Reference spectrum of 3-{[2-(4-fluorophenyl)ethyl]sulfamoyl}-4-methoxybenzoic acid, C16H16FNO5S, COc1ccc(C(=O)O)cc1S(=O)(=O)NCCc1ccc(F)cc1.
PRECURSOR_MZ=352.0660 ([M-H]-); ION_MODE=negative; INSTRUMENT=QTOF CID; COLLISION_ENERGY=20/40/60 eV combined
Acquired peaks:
63.9633,4 [O2S-]  64.9712,8 [HO2S-]  107.0384,3  109.0467,15 [C7H6F-]  136.0568,11 [C8H7FN-]  141.0013,4 [C6H5O2S-]  171.0115,3 [C7H7O3S-]  186.0231,14 [C7H8NO3S-]  202.0340,23 [C8H9FNO2S-]  260.0516,2  273.0468,4 [C14H11NO3S-]  276.0500,7 [C14H11FNO2S-]  288.0701,5 [C15H14NO3S-]  308.0770,100 [C15H15FNO3S-]  352.0664,40 [C16H15FNO5S-]
